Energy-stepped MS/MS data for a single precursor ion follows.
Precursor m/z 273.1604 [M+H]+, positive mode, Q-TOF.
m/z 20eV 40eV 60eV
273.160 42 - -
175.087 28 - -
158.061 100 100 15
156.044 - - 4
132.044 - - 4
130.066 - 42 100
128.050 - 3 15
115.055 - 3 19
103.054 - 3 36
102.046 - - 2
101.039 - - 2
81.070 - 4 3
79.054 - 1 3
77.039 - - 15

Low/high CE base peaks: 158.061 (C10H8NO+) / 130.066 (C9H8N+).
fragments	175.087 C10H11N2O+, 158.061 C10H8NO+, 130.066 C9H8N+, 128.050 C9H6N+, 77.039 C6H5+
formula	C16H20N2O2
name	3-({[1-(hydroxymethyl)cyclopentyl]amino}methyl)quinolin-2-ol
smiles	OCC1(NCc2cc3ccccc3nc2O)CCCC1
